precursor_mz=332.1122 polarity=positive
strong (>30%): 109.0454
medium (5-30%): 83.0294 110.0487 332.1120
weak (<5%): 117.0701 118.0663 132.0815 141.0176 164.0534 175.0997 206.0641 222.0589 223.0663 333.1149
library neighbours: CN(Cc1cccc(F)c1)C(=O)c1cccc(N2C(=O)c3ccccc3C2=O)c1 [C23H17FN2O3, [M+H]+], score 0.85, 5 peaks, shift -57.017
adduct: [M+H]+
formula: C18H18FNO2S
smiles: O=C(CS(=O)Cc1ccc(F)cc1)N1CCc2ccccc2C1
name: 2-[(4-fluorophenyl)methanesulfinyl]-1-(1,2,3,4-tetrahydroisoquinolin-2-yl)ethan-1-one
instrument: Bruker timsTOF Pro 2
collision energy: stepped 20/40/60 eV
ccs: 168.2
